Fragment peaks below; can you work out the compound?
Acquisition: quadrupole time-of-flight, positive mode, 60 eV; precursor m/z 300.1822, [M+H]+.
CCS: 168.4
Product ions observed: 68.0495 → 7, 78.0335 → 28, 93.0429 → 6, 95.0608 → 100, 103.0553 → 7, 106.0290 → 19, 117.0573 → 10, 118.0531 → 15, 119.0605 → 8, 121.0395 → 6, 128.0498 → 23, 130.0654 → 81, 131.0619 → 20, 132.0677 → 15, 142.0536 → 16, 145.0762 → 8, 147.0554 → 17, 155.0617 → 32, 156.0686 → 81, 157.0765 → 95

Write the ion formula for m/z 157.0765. C10H9N2+. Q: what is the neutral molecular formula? C16H21N5O. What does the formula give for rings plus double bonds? 9. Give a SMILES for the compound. CN(Cc1cnn(C)c1)C(=O)c1cccnc1N1CCCC1.
